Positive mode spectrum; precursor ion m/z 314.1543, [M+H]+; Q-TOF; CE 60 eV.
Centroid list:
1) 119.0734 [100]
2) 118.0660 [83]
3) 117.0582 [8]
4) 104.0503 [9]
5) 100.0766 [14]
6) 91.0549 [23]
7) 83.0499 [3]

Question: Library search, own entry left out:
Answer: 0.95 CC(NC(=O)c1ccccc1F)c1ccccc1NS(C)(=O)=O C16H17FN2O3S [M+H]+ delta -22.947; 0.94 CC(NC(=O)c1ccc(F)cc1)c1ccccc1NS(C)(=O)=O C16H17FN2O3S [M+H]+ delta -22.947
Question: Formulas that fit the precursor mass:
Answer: C9H18F3N7O2 (-1.2 ppm), C12H28NO4PS (-2.1 ppm), C14H23N3O3S (+3.2 ppm), C8H24N7O2PS (+6.5 ppm), C14H26ClF2NS (+8.8 ppm); 33 CHNOPSFCl formulas within 10 ppm
Question: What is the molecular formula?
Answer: C14H23N3O3S
Question: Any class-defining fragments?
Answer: 91.0549 = benzyl/tropylium
Question: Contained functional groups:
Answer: amide, primary amine, aniline nitrogen, sulfonamide, benzene ring
Question: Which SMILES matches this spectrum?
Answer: CC(N)CCC(=O)NC(C)c1ccccc1NS(C)(=O)=O
Question: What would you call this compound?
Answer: 4-amino-N-[1-(2-methanesulfonamidophenyl)ethyl]pentanamide
